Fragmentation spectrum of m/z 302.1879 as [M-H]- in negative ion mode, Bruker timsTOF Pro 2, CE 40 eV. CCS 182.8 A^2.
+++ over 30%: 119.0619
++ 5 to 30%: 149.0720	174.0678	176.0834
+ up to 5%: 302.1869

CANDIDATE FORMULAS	C17H25N3O2 (+1.6 ppm), C12H26ClN7 (+4.5 ppm), C15H24F3N3 (+9.7 ppm); 10 CHNOPSFCl formulas within 10 ppm
FORMULA	C17H25N3O2
FRAGMENTS	176.0834 C9H10N3O-, 174.0678 C9H8N3O-, 119.0619 C7H7N2-
RDBE	7
SMILES	n1cc(C(=O)NCC2(O)CCC(C)(C)CC2)cnc1C1CC1
